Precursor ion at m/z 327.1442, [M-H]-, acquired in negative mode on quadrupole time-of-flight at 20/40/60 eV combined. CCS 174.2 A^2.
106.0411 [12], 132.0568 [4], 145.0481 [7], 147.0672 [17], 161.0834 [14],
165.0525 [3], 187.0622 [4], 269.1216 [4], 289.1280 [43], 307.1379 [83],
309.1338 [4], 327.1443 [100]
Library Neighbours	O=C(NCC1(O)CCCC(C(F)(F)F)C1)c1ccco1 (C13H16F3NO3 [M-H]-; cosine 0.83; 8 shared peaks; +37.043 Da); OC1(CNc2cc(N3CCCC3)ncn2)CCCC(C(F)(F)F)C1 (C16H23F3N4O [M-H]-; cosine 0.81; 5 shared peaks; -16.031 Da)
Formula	C15H19F3N4O
Neutral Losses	H2O (water) to 309.1338; FH (hydrogen fluoride) to 307.1379
Smiles	C1C(C(F)(F)F)CCCC1(O)CNc1nccn2nc(C)cc12
